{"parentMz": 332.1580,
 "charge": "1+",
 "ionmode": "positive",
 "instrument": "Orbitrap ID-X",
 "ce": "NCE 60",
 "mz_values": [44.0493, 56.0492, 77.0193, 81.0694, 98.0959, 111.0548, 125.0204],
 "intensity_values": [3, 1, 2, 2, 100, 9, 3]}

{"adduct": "[M+H]+", "formula": "C15H20F3N3O2", "fragments": "125.0204 C4H4F3O+; 111.0548 C5H7N2O+; 98.0959 C6H12N+", "groups": "amide; piperidine; trifluoromethyl", "smiles": "Cc1ccc(OCC2CCN(C(=O)CCC(F)(F)F)CC2)nn1"}
